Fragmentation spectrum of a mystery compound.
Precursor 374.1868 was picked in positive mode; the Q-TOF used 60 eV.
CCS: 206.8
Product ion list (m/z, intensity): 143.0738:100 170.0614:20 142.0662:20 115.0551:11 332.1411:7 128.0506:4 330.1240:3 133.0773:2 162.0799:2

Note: [M+H]+ assumed; M = 374.1868 - 1.0073 = 373.1795 Da.
Even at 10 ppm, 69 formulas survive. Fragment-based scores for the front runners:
C23H23N3O2 +1.3 ppm, 98%
C20H24FN3O3 -1.7 ppm, 94%
C18H24ClN7 +3.6 ppm, 98%
C16H20FN9O +5.5 ppm, 98%
Fragment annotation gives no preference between C23H23N3O2 and C18H24ClN7; C23H23N3O2 is the formula (+1.3 ppm, RDBE 14).
Main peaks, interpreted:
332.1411 C20H18N3O2+, loss of propene (C3H6)
170.0614 C11H8NO+, loss of C12H16N2O
143.0738 C10H9N+, loss of C13H15N2O2
142.0662 C10H8N+, loss of C13H16N2O2
115.0551 C9H7+, loss of C14H17N3O2
Substructure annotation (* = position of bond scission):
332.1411 *N1C(=O)CCc2cc(NC(=O)c3ccc4nc(C)ccc4c3)ccc21
170.0614 *C(=O)c1ccc2nc(C)ccc2c1
143.0738 *c1ccc2nc(C)ccc2c1
142.0662 *c1ccc2nc(C)ccc2c1
Identified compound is 2-methyl-N-(2-oxo-1-propyl-1,2,3,4-tetrahydroquinolin-6-yl)quinoline-6-carboxamide; C23H23N3O2; CCCN1C(=O)CCc2cc(NC(=O)c3ccc4nc(C)ccc4c3)ccc21
